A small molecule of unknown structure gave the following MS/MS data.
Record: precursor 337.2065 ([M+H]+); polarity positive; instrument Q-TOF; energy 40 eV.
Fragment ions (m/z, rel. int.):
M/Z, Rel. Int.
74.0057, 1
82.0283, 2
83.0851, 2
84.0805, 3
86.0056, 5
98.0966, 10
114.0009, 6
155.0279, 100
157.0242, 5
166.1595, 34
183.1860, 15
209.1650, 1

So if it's [M+H]+, the molecule itself is 337.2065 - 1.0073 = 336.1992 Da.
Of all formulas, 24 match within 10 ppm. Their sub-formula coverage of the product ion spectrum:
C14H29FN4O2S -0.9 ppm, 36%
C15H33N2O2PS -2.4 ppm, 39%
C17H28N4OS +2.5 ppm, 90%
C16H30ClFN2O2 +3.7 ppm, 86%
Formula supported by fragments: C17H28N4OS, +2.5 ppm, RDBE 6.
What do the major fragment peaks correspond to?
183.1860 C11H23N2+, loss of C6H6N2OS
166.1595 C11H20N+, loss of C6H9N3OS
155.0279 C6H7N2OS+, loss of C11H22N2
98.0966 C6H12N+, loss of C11H17N3OS
84.0805 C5H10N+, loss of C12H19N3OS; tetrahydropyridinium (piperidine type)
Interpreted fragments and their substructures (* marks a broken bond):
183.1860 *NC1CCN(CC2CCCC2)CC1
166.1595 *C1CCN(CC2CCCC2)CC1
155.0279 *C(=O)c1c(C)nsc1NC
84.0805 *C1CCN(*)CC1
Verdict: N-[1-(cyclopentylmethyl)piperidin-4-yl]-3-methyl-5-(methylamino)-1,2-thiazole-4-carboxamide, formula C17H28N4OS, SMILES CNc1snc(C)c1C(=O)NC1CCN(CC2CCCC2)CC1.
